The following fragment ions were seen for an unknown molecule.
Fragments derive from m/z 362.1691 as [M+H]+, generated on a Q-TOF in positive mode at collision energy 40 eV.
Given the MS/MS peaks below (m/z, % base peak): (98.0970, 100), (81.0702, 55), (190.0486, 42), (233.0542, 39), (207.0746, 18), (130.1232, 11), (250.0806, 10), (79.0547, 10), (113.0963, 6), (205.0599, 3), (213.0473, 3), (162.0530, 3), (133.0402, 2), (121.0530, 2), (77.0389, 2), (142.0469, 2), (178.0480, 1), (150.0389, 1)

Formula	C16H22F3N3O3
Smiles	COC1CCCCC1NC(=O)NCc1ccnc(OCC(F)(F)F)c1
